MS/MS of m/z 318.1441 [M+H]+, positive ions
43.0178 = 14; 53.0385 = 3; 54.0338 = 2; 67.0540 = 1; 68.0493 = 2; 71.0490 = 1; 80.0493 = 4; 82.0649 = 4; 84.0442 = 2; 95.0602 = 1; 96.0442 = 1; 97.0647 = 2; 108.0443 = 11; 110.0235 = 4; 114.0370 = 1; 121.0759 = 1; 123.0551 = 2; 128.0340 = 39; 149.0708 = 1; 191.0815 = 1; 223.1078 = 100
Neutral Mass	317.1376
Formula	C16H19N3O4
Rdbe	9
Smiles	COC1CC(COc2cccnc2)N(C(=O)c2cc(C)on2)C1
Instrument	Orbitrap ID-X, MSn scans merged into one pseudo-MS2
Collision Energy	merged NCE 15/20/30/40/60
